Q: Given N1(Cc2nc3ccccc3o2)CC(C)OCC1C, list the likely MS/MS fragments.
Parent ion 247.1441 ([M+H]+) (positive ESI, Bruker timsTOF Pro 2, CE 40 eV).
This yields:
mzs = [128.107,70.065,110.097,98.097,86.060]
intensities = [100,13,10,3,3]
ann = ["C7H14NO+","C4H8N+","C7H12N+","C6H12N+","C4H8NO+"]
